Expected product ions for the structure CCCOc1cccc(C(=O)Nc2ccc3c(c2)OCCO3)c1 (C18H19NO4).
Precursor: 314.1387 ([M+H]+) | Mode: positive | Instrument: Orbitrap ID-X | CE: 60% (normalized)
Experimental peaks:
Major, 30-100% | 111.0443 121.0287 [C7H5O2+] 150.0554 [C8H8NO2+] 163.0759 [C10H11O2+]
Moderate, 5-30% | 65.0386 [C5H5+] 93.0336 [C6H5O+] 95.0493 [C6H7O+] 153.0914
